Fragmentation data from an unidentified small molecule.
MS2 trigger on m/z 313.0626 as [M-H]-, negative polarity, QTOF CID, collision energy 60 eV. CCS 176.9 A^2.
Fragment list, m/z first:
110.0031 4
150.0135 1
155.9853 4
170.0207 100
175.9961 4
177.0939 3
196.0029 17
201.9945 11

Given [M-H]-, one obtains M = 313.0626 + 1.0073 = 314.0699 Da.
Accurate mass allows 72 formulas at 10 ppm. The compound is C14H13F3N2OS (-0.6 ppm, 8 rings plus double bonds).
Product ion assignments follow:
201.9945 C8H3F3NS-, loss of C6H9NO
196.0029 C9H4F2NS-, loss of C5H8FNO
175.9961 C9H3FNS-, loss of C5H9F2NO
170.0207 C8H3F3N-, loss of C6H9NOS
155.9853 C7H2F2S-, loss of C7H10FN2O
Annotation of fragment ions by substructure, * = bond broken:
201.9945 *Sc1ccc(C#N)c(C(F)(F)F)c1
170.0207 *c1ccc(C#N)c(C(F)(F)F)c1
Correct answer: N#Cc1ccc(SCC(=O)NCC2CC2)cc1C(F)(F)F with formula C14H13F3N2OS
